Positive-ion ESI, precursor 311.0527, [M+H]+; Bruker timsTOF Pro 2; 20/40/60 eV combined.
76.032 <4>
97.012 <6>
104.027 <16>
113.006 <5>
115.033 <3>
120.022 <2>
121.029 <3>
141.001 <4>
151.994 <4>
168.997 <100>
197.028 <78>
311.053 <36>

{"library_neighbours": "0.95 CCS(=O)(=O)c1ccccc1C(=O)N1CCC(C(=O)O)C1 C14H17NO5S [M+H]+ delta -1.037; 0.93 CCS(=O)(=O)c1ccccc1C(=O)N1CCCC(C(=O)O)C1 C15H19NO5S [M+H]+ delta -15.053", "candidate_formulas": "C13H12ClFN4S (-0.3 ppm), C13H14N2O3S2 (+2.7 ppm), C9H18Cl2F2N2OS (-9.9 ppm); 85 CHNOPSFCl formulas within 10 ppm", "formula": "C13H14N2O3S2", "rdbe": "8", "name": "2-(ethanesulfonyl)-N-(3-methyl-2,3-dihydro-1,3-thiazol-2-ylidene)benzamide", "smiles": "CCS(=O)(=O)c1ccccc1C(=O)N=c1sccn1C"}
